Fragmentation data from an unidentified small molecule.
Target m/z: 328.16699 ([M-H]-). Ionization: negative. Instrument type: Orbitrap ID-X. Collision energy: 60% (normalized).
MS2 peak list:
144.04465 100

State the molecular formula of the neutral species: C18H23N3O3. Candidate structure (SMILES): O=C(NCCCCN1CCOCC1)c1cc(=O)c2ccccc2[nH]1.
